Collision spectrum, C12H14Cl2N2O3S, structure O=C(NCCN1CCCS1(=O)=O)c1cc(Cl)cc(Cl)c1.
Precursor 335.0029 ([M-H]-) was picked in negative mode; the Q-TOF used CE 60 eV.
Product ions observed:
strong (>30%): 91.9813 [CH2NO2S-] 120.0115 [C3H6NO2S-] 64.9711 [HO2S-]
medium (5-30%): 63.9629 [O2S-]
